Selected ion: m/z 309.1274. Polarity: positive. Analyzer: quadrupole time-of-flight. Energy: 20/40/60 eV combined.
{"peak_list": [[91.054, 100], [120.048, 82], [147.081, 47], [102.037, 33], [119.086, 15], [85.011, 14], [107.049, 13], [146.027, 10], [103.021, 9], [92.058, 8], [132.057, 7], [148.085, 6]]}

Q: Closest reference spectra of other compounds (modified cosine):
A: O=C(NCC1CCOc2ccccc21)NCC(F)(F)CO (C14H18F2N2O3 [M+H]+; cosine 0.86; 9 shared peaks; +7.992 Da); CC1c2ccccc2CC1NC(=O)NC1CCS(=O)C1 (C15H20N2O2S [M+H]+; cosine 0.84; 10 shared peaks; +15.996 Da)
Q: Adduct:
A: [M+H]+
Q: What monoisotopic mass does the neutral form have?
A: 308.1195
Q: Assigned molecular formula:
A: C15H20N2O3S
Q: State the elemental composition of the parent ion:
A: C15H21N2O3S+
Q: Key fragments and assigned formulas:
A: 147.081 C10H11O+; 146.027 C5H8NO2S+; 120.048 C4H10NOS+; 119.086 C9H11+; 107.049 C7H7O+; 102.037 C4H8NS+; 91.054 C7H7+; 85.011 C4H5S+
Q: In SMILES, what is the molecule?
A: C=CCOc1ccccc1CNC(=O)NC1CCS(=O)C1
Q: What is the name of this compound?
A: 3-(1-oxo-1lambda4-thiolan-3-yl)-1-{[2-(prop-2-en-1-yloxy)phenyl]methyl}urea
